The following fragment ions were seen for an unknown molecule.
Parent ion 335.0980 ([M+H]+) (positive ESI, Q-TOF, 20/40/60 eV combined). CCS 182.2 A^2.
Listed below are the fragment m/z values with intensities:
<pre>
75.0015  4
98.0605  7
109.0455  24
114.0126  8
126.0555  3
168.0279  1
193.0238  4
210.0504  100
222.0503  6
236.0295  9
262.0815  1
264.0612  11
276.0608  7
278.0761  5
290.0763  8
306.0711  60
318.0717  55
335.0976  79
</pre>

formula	C15H15FN4O2S
smiles	O=C1CCC(C(=O)Nc2nnc(Cc3ccc(F)cc3)s2)CN1
